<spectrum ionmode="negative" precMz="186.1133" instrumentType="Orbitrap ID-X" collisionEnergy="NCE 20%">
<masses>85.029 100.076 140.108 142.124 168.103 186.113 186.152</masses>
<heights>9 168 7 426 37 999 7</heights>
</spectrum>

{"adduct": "[M-H]-", "neutral_mass": "187.1208", "formula": "C9H17NO3", "fragments": "168.103 C9H14NO2-, 142.124 C8H16NO-, 100.076 C5H10NO-", "smiles": "CC(C)(C)C(=O)NCCCC(=O)O", "name": "Pivagabine"}
